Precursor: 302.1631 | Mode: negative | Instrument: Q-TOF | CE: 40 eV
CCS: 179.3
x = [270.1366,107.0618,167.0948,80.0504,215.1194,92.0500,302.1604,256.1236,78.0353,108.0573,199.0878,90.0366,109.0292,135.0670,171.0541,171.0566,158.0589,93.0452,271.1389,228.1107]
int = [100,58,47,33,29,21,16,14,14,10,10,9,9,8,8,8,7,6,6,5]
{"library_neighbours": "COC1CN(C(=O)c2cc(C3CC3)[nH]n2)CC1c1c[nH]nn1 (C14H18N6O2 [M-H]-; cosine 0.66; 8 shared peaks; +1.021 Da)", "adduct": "[M-H]-", "formula": "C15H21N5O2", "fragments": "270.1366 C14H16N5O-, 167.0948 C7H11N4O-, 107.0618 C6H7N2-", "smiles": "CCc1c(C(=O)N2CC(OC)C(c3c[nH]nn3)C2)ccn1C"}
